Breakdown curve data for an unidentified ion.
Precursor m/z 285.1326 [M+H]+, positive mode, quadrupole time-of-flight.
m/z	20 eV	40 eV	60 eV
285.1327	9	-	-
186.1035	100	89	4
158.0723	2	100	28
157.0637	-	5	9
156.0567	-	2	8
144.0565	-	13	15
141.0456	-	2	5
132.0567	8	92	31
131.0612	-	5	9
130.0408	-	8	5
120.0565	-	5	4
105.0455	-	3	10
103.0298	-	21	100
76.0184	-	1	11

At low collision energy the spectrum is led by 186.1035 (C11H12N3+); at high energy, 103.0298 (C6H3N2+) takes over.
Fragments: 186.1035 C11H12N3+, 158.0723 C9H8N3+, 144.0565 C8H6N3+, 132.0567 C7H6N3+, 103.0298 C6H3N2+, 76.0184 C5H2N+
Formula: C13H15F3N4
Smiles: N#Cc1ccc(N2CCCC(NCC(F)(F)F)C2)nc1
Name: 6-{3-[(2,2,2-trifluoroethyl)amino]piperidin-1-yl}pyridine-3-carbonitrile
